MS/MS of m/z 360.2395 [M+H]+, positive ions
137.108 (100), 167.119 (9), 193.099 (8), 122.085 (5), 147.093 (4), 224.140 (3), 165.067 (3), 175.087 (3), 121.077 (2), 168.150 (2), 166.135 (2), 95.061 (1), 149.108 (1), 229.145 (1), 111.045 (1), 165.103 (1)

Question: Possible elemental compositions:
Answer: C19H29N5O2 (+0.3 ppm), C11H31ClFN9O (-0.5 ppm), C11H30FN7O5 (+8.3 ppm); 18 CHNOPSFCl formulas within 10 ppm
Question: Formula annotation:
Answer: C19H29N5O2
Question: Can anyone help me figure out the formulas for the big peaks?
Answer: 193.099 C10H13N2O2+, 167.119 C9H15N2O+, 147.093 C9H11N2+, 137.108 C8H13N2+, 122.085 C7H10N2+
Question: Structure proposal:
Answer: C1CCOC(c2ccnn2C)C1C(=O)N(C)Cc1cc(C(C)(C)C)[nH]n1
Question: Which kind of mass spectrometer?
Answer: Bruker timsTOF Pro 2
Question: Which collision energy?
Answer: 40 eV
Question: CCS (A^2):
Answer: 182.9
